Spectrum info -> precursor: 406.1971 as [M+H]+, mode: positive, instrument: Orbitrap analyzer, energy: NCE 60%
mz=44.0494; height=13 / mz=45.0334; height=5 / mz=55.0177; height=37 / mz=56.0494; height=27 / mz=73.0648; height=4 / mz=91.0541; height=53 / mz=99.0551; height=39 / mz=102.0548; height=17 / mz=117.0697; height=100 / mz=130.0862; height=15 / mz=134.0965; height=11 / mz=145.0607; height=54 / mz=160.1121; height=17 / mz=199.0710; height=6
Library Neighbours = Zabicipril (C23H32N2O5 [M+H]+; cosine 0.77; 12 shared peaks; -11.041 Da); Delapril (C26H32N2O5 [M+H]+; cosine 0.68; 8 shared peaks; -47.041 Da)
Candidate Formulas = C20H27N3O6 (-0.4 ppm), C15H28ClN7O4 (+1.7 ppm), C19H22F3N7 (+2.3 ppm), C15H27F4N3O5 (+2.8 ppm), C21H23N7O2 (-3.7 ppm); 48 CHNOPSFCl formulas within 5 ppm
Formula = C20H27N3O6
Precursor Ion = C20H28N3O6+
Diagnostic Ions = 91.0541 = benzyl/tropylium
Rdbe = 9
Class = Carboxylic acids and derivatives / Amino acids, peptides, and analogues
Groups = carboxylic acid; ester; amide; imide; secondary amine; urea; benzene ring
Name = imidapril
Smiles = CCOC(=O)C(CCc1ccccc1)NC(C)C(=O)N1C(=O)N(C)CC1C(=O)O
